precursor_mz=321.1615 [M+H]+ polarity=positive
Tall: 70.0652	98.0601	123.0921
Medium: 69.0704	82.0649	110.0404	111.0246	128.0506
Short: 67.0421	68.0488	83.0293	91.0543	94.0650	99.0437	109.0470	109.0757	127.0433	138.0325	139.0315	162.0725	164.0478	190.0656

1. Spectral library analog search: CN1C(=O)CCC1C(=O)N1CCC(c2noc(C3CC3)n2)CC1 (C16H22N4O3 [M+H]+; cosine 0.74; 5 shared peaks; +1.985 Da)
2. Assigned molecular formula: C17H21FN2O3
3. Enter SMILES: O=C1CCCC(C(=O)Nc2ccc(F)cc2OC2CCCC2)N1
4. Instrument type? Bruker timsTOF Pro 2
5. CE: 60 eV
6. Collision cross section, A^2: 181.1
